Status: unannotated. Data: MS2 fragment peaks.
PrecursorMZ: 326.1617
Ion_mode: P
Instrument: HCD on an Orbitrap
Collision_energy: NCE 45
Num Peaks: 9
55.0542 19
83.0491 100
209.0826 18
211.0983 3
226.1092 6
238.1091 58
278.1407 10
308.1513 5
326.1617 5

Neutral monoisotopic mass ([M+H]+): 326.1617 - 1.0073 = 325.1544 Da
5 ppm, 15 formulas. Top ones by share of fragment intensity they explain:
C17H19N5O2 +1.7 ppm, 100%
C13H24FNO7 +2.3 ppm, 100%
C9H23N7O4S +3.7 ppm, 100%
Tied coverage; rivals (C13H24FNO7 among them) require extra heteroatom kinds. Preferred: C17H19N5O2, +1.7 ppm, RDBE 11.
Major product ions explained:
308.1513 C17H18N5O+, loss of water (H2O)
278.1407 C16H16N5+, loss of CH4O2
238.1091 C13H12N5+, loss of C4H8O2
226.1092 C12H12N5+, loss of C5H8O2
209.0826 C12H9N4+, loss of C5H11NO2
83.0491 C5H7O+, loss of C12H13N5O
55.0542 C4H7+, loss of C13H13N5O2
Q: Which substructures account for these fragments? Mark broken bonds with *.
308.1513 *C1(CNc2nc(C)nc3c2cnn3-c2ccccc2)CCOC1
238.1091 *CNc1nc(C)nc2c1cnn2-c1ccccc1
226.1092 *Nc1nc(C)nc2c1cnn2-c1ccccc1
209.0826 *c1nc(C)nc2c1cnn2-c1ccccc1
It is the C17H19N5O2 compound drawn as Cc1nc(NCC2(O)CCOC2)c2cnn(-c3ccccc3)c2n1.
